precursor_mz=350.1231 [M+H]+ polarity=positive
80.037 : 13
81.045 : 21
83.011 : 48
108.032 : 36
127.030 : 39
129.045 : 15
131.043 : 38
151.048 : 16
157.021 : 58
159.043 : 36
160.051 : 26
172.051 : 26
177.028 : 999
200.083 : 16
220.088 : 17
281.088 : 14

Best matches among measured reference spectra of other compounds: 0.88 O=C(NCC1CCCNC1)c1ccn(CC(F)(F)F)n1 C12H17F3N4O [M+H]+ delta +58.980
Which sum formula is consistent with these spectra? C16H14F3N5O
Structural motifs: amide, benzene ring, imidazole, pyrazole, trifluoromethyl
Can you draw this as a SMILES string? O=C(Nc1nc2ccccc2n1C1CC1)c1ccn(CC(F)(F)F)n1
Which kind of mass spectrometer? Bruker timsTOF Pro 2
Collision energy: 60 eV
Collision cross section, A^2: 175.3
